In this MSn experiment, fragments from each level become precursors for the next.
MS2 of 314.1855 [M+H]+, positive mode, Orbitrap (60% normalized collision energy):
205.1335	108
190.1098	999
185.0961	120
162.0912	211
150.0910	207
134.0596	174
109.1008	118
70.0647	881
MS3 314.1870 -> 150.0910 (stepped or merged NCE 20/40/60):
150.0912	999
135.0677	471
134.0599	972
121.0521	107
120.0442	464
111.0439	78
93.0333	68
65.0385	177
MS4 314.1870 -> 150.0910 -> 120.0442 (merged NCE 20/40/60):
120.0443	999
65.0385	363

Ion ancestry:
C18H24N3O2+ -(C9H12N2O)-> C9H12NO+ -(C2H6)-> C7H6NO+
Which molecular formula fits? C18H23N3O2. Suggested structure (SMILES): COc1ccccc1N1CCN(Cc2cc(C3CC3)on2)CC1.
